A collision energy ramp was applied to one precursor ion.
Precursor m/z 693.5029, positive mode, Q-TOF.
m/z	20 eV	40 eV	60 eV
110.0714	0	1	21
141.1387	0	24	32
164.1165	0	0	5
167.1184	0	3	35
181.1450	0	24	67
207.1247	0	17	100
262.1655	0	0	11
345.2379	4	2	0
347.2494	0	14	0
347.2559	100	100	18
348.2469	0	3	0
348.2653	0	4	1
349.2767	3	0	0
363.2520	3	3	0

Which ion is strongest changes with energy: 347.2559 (C18H31N6O+) at the low end, 207.1247 (C10H15N4O+) at the high end.
Q: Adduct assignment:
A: [2M+H]+
Q: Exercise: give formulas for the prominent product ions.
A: 347.2559 C18H31N6O+; 262.1655 C13H20N5O+; 207.1247 C10H15N4O+; 181.1450 C9H17N4+; 167.1184 C9H15N2O+; 141.1387 C8H17N2+; 110.0714 C5H8N3+
Q: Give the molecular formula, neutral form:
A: C18H30N6O
Q: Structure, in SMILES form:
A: CC(C)C(NC(=O)NC1CCN(CC2CC2)C1)c1nnc2n1CCC2
